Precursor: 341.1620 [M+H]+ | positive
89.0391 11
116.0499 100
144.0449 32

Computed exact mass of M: 340.1535
Candidate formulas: C12H22F2N4O5 (-3.2 ppm), C18H20N4O3 (+3.5 ppm), C18H23ClF2N2 (+8.6 ppm), C12H25FN4O4S (-9.8 ppm); 49 CHNOPSFCl formulas within 10 ppm
Candidate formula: C18H20N4O3
Does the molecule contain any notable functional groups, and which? amide, benzene ring, indole, morpholine
Structure, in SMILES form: CC(C)c1nnc(C2CN(C(=O)c3ccc4cc[nH]c4c3)CCO2)o1
Which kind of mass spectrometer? Bruker timsTOF Pro 2
Collision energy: 60 eV
Collision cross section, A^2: 183.3
